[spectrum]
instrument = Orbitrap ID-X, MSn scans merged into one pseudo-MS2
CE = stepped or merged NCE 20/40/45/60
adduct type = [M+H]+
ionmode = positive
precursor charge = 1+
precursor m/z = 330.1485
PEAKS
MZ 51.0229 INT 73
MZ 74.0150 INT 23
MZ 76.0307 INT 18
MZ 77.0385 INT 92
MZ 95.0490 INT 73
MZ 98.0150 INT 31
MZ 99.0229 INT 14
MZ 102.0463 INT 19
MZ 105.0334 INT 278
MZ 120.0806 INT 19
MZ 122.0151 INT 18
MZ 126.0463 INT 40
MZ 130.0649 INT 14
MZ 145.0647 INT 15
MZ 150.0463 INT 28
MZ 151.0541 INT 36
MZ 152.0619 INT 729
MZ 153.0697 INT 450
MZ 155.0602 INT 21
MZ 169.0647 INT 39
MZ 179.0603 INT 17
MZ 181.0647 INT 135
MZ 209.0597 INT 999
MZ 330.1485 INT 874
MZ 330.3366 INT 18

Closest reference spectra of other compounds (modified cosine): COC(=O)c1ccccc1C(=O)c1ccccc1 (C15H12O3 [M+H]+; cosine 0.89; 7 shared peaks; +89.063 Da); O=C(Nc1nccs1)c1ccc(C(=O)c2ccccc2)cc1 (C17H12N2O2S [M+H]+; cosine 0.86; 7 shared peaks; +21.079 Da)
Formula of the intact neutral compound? C22H19NO2
Substructure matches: amide, ketone, benzene ring
Please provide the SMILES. CCc1ccccc1NC(=O)c1ccc(C(=O)c2ccccc2)cc1
